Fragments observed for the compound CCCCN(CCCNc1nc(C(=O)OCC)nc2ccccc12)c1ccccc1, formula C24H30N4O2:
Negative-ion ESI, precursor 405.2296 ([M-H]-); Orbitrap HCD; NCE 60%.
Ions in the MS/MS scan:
mz,intensity,formula
333.2075,2,C21H25N4-
148.1124,17,C10H14N-
146.0968,6,C10H12N-
144.0560,100,C8H6N3-
142.0404,6,C8H4N3-
117.0453,12,
92.0500,4,C6H6N-
